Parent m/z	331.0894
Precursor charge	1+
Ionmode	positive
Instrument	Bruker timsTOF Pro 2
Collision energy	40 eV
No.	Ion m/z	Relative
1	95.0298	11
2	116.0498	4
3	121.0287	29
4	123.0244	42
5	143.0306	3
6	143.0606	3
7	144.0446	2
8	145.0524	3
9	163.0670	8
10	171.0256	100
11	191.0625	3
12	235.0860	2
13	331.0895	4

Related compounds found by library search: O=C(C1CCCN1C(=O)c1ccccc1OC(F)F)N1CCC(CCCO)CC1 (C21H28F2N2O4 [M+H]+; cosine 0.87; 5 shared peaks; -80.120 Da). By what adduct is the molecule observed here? [M+H]+. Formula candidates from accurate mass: C17H12F2N2O3 (+1.6 ppm), C15H14F4N2S (+2.2 ppm), C12H16ClFN6S (-2.6 ppm); 82 CHNOPSFCl formulas within 10 ppm. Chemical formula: C17H12F2N2O3. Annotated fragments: 171.0256 C8H5F2O2+; 145.0524 C9H7NO+; 123.0244 C7H4FO+; 121.0287 C7H5O2+; 116.0498 C8H6N+. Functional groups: amide; benzene ring. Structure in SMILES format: O=C(Nc1ccc(-c2cnco2)cc1)c1ccccc1OC(F)F.
